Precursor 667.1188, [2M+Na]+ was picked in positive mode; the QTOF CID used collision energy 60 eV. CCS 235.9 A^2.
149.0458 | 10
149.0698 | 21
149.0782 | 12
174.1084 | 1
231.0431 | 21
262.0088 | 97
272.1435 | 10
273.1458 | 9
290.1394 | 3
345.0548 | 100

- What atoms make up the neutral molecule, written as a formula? C14H15ClN4OS
- Structure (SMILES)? Cn1cnnc1SC1CCCN(c2ccccc2Cl)C1=O
